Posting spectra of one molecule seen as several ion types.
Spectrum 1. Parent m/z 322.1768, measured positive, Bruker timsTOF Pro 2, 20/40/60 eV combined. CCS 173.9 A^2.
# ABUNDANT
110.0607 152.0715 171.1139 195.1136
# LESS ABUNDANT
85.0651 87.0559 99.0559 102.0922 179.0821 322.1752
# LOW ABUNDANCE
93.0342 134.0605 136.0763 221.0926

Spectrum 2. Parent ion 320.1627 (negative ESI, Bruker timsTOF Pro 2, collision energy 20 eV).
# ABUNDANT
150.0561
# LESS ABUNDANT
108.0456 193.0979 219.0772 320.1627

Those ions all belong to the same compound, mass 321.1695 from 322.1768 as [M+H]+, 321.1700 from 320.1627 as [M-H]-.
FORMULA	C16H23N3O4
FRAGMENTS	from the [M-H]- precursor, 219.0772 C11H11N2O3-; 193.0979 C10H13N2O2-; 150.0561 C8H8NO2-; 108.0456 C6H6NO-
SMILES	CC(=O)Nc1cccc(OCCNC(=O)NC2CCOCC2)c1
